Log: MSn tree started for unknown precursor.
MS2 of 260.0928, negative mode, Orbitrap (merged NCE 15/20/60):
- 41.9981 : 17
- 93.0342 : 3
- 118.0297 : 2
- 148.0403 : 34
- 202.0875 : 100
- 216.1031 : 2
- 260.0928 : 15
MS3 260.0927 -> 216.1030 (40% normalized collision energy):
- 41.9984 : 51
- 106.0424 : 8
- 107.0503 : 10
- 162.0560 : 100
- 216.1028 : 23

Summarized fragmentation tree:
C14H14NO4- -(CO2)-> C13H14NO2-
ADDUCT: [M-H]-
FORMULA: C14H15NO4
SMILES: c1(OCC(=O)O)ccc(C(=O)N2CC=CCC2)cc1
